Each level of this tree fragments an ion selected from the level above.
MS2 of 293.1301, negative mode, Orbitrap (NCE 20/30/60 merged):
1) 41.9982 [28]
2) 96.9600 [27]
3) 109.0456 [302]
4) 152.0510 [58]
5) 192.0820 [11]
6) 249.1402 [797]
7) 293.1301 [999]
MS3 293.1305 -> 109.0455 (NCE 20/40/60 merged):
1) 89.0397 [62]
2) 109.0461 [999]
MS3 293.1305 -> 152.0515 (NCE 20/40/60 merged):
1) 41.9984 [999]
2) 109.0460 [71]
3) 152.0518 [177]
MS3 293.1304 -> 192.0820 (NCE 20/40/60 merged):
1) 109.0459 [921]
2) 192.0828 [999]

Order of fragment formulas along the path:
C15H18FN2O3- -(C8H12N2O3)-> C7H6F-
C15H18FN2O3- -(C7H11NO2)-> C8H7FNO-
adduct: [M-H]-
formula: C15H19FN2O3
smiles: O=C(c1ccc(F)c(C)c1)N1CCCN(CC(=O)O)CC1
